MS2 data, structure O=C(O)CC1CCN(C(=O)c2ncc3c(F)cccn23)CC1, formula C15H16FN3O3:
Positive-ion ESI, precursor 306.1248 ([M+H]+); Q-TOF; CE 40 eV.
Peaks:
strong (>30%): 135.0359 163.0309
medium (5-30%): 108.0246
Ion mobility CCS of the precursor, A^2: 163.8
